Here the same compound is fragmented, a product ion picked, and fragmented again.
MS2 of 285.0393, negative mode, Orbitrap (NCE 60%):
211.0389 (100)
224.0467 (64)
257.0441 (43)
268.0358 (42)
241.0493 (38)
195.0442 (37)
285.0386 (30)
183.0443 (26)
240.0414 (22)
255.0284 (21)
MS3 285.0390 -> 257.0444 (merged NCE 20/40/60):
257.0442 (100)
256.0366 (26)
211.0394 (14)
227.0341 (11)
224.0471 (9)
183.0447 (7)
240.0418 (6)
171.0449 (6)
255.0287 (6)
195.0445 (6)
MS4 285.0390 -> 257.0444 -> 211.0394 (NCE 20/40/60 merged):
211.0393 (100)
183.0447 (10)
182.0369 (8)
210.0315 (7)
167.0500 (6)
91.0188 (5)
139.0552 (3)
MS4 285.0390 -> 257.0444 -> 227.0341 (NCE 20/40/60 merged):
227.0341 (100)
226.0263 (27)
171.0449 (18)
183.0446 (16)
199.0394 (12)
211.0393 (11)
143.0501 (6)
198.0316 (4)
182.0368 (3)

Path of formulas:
C15H9O6- -(CO)-> C14H9O5- -(CH2O2)-> C13H7O3-
C15H9O6- -(CO)-> C14H9O5- -(CH2O)-> C13H7O4-
Question: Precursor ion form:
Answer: [M-H]-
Question: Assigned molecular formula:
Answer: C15H10O6
Question: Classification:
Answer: Anthracenes / Anthraquinones
Question: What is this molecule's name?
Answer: Citreorosein
Question: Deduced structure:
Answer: O=C1c2cc(O)cc(O)c2C(=O)c2c(O)cc(CO)cc21
